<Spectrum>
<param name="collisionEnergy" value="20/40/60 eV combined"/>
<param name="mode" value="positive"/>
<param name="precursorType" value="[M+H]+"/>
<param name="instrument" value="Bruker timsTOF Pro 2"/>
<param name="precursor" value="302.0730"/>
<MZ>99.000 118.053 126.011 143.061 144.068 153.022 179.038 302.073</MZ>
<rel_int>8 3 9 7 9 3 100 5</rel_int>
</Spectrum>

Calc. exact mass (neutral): 301.0652. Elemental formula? C12H16ClN3O2S. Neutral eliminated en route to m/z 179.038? C3H9NO2S. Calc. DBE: 6. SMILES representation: CCS(=O)(=O)N(C)C(C)c1nc2cc(Cl)ccc2[nH]1. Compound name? N-[1-(5-chloro-1H-1,3-benzodiazol-2-yl)ethyl]-N-methylethane-1-sulfonamide.
